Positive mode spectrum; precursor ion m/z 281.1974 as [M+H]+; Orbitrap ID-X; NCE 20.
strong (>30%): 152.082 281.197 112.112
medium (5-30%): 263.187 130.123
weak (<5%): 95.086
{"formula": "C14H24N4O2", "smiles": "CCc1nn(C)cc1NC(=O)NCC1(O)CCCCC1"}
